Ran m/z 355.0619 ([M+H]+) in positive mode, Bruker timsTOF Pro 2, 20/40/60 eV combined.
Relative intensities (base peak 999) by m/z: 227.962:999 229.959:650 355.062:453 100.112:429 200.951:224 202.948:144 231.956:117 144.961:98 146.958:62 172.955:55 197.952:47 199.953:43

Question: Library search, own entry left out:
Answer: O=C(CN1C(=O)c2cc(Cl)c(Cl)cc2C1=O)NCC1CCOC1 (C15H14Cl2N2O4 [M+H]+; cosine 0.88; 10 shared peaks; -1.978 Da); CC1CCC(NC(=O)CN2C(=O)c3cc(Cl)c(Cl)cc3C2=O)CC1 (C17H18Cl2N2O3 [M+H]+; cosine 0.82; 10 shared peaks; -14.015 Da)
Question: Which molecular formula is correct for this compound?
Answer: C16H16Cl2N2O3
Question: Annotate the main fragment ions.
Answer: 227.962 C9H4Cl2NO2+, 200.951 C8H3Cl2O2+, 100.112 C6H14N+
Question: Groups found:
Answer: amide, imide, benzene ring, aryl chloride
Question: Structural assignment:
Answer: C=C(C)CN(CC)C(=O)CN1C(=O)c2cc(Cl)c(Cl)cc2C1=O
Question: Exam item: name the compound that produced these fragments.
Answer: 2-(5,6-dichloro-1,3-dioxo-2,3-dihydro-1H-isoindol-2-yl)-N-ethyl-N-(2-methylprop-2-en-1-yl)acetamide
